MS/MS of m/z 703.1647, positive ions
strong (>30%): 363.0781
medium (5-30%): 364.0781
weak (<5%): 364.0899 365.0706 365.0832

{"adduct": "[2M+Na]+", "formula": "C18H16N2O3S", "instrument": "Bruker timsTOF Pro 2", "collision_energy": "40 eV", "ccs": "270.8"}
